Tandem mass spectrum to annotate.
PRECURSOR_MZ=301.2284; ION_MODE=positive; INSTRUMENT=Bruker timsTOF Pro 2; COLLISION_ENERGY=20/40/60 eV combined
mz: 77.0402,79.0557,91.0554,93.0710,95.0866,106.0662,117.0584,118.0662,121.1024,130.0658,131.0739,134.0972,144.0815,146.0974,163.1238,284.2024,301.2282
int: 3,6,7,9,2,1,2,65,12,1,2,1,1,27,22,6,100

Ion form [M+H]+; neutral M computed as 301.2284 - 1.0073 = 300.2211.
Filtering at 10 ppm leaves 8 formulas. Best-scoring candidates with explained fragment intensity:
C16H29FN2O2 -0.6 ppm, 27%
C17H33O2P -2.3 ppm, 13%
C19H28N2O +3.2 ppm, 94%
C9H26F2N8O +4.5 ppm, 27%
C12H25FN8 +8.3 ppm, 38%
Since C19H28N2O explains more fragment intensity than any rival, it was chosen (+3.2 ppm, RDBE 7).
Key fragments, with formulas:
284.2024 C19H26NO+, loss of ammonia (H3N)
163.1238 C10H15N2+, loss of C9H14O
146.0974 C10H12N+, loss of C9H17NO
121.1024 C9H13+, loss of C10H16N2O
118.0662 C8H8N+, loss of C11H21NO
93.0710 C7H9+, loss of C12H20N2O
91.0554 C7H7+, loss of C12H22N2O; benzyl/tropylium
79.0557 C6H7+, loss of C13H22N2O
77.0402 C6H5+, loss of C13H24N2O; phenyl
Give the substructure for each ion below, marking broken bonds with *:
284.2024 *CC(CCNC(=O)CCC1CCCCC1)c1ccccc1*
163.1238 *NCCC1CNc2ccccc21
146.0974 *CCC1CNc2ccccc21
118.0662 *C1CNc2ccccc21
Structure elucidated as O=C(CCC1CCCCC1)NCCC1CNc2ccccc21; its formula is C19H28N2O.
Stereoisomers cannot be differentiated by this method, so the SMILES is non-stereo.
